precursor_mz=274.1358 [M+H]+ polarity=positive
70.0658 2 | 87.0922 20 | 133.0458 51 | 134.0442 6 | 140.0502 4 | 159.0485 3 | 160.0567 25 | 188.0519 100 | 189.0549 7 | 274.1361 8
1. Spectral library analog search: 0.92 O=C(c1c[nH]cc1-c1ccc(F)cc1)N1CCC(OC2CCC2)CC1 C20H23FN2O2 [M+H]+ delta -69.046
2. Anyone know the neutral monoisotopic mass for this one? 273.1277
3. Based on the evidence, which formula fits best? C15H16FN3O
4. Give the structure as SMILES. NC1CCN(C(=O)c2c[nH]cc2-c2ccc(F)cc2)C1
5. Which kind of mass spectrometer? Bruker timsTOF Pro 2
6. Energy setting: stepped 20/40/60 eV
7. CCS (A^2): 162.0
